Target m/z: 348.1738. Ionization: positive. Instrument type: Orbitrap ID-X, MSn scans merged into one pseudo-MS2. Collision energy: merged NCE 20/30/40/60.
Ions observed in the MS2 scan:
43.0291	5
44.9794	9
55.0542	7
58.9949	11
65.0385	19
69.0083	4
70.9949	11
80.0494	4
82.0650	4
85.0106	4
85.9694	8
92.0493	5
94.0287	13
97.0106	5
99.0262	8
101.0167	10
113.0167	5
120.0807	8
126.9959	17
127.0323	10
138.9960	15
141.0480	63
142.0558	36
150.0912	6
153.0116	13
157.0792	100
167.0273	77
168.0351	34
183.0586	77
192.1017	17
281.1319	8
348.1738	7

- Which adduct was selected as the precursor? [M+H]+
- If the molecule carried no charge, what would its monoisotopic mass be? 347.1667
- Precursor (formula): C18H26N3O2S+
- Fragment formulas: 183.0586 C8H11N2OS+; 167.0273 C7H7N2OS+; 157.0792 C7H13N2S+; 142.0558 C6H10N2S+; 141.0480 C6H9N2S+
- The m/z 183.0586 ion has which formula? C8H11N2OS+
- Anyone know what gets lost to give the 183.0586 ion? C10H15NO
- Deduce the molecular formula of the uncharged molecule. C18H25N3O2S
- What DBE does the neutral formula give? 8
- Can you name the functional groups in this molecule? amide, thiazole
- In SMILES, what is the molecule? CC(C)(C)c1csc(NC(=O)CC2(n3cccc3)CCOCC2)n1
